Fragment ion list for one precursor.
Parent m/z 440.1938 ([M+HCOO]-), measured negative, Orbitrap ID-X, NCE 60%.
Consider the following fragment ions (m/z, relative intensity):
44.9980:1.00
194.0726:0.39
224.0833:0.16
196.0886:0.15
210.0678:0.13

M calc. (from [M+HCOO]-): 440.1938 - 44.9982 = 395.1956 Da
5 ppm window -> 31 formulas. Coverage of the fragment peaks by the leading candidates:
C19H27F2N5S +0.2 ppm, 100%
C21H25N5O3 -0.4 ppm, 100%
C12H27FN9O3P -0.6 ppm, 100%
C15H26N9O2P +2.3 ppm, 100%
Tied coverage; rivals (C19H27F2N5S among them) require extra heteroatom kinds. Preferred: C21H25N5O3, -0.4 ppm, RDBE 12.
Peak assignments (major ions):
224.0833 C13H10N3O-, loss of C9H16N2O4
210.0678 C12H8N3O-, loss of C10H18N2O4
196.0886 C12H10N3-, loss of C10H16N2O5
194.0726 C12H8N3-, loss of C10H18N2O5
Hit: N-[3-(MORPHOLIN-4-YL)PROPYL]-2-{2-OXO-3-PHENYL-1H,2H,3H-IMIDAZO[4,5-B]PYRIDIN-1-YL}ACETAMIDE, C21H25N5O3, O=C(Cn1c(=O)n(-c2ccccc2)c2ncccc21)NCCCN1CCOCC1
